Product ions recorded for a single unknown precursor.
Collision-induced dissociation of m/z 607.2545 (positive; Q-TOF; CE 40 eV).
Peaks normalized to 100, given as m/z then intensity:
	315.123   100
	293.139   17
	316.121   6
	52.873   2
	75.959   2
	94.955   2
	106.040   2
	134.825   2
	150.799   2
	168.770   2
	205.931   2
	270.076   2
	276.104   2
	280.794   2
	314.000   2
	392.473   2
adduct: [2M+Na]+
formula: C17H16N4O
smiles: N#Cc1cccnc1NC1CCCN(c2ccccc2)C1=O
name: 2-[(2-oxo-1-phenylpiperidin-3-yl)amino]pyridine-3-carbonitrile
